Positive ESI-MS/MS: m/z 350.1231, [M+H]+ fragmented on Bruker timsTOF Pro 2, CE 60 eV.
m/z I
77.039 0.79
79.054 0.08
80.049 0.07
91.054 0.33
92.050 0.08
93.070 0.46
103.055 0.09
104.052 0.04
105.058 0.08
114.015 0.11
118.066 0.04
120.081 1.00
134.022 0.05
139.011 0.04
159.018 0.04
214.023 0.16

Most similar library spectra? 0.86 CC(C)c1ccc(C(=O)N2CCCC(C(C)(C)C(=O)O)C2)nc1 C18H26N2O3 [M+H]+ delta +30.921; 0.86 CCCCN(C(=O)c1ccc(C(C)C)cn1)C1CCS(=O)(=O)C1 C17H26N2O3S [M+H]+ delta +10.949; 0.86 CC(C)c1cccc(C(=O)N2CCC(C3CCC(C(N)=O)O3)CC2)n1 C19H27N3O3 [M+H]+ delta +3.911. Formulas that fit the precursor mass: C13H23F4NOS2 (+0.3 ppm), C16H14F3N5O (+2.2 ppm), C12H22F3NO5S (-3.6 ppm), C10H17ClFN9O2 (-5.6 ppm), C16H20ClN5S (+8.7 ppm); 78 CHNOPSFCl formulas within 10 ppm. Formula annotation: C16H14F3N5O. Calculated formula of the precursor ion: C16H15F3N5O+. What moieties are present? amide, pyridine, pyrazole, pyrimidine, trifluoromethyl. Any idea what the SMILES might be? Cc1cnc(CNC(=O)c2cc3nccc(C(F)(F)F)n3n2)c(C)c1. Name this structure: N-[(3,5-dimethylpyridin-2-yl)methyl]-7-(trifluoromethyl)pyrazolo[1,5-a]pyrimidine-2-carboxamide.
